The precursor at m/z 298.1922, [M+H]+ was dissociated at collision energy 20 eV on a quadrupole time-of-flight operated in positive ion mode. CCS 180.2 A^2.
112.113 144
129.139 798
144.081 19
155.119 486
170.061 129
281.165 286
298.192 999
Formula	C18H23N3O
Smiles	CC1CCN(C(=O)c2ccc(-c3ccccc3)[nH]2)C(CN)C1
Name	1-[4-methyl-1-(5-phenyl-1H-pyrrole-2-carbonyl)piperidin-2-yl]methanamine
